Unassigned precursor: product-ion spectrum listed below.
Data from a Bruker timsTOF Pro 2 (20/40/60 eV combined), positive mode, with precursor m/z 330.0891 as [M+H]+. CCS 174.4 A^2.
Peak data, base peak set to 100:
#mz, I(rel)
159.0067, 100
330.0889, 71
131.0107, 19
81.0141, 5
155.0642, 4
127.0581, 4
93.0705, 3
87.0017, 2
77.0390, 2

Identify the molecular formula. C14H14F3N3OS. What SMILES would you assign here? CC(C)(C)c1nnc(CNC(=O)c2ccc(F)c(F)c2F)s1.
